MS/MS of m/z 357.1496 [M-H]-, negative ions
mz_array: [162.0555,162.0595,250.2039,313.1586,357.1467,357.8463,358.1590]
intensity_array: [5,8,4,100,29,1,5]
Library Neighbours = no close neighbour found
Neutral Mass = 358.1562
Formula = C16H26N2O5S
Fragments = 313.1586 C15H25N2O3S-; 162.0595 C6H12NO2S-
Smiles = OC(=O)C1CCN(S(=O)(=O)C2CN(C(=O)C3CCCC3)C2)C1CC
Name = 1-[(1-cyclopentanecarbonylazetidin-3-yl)sulfonyl]-2-ethylpyrrolidine-3-carboxylic acid
Instrument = Bruker timsTOF Pro 2
Collision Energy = stepped 20/40/60 eV
Ccs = 193.2
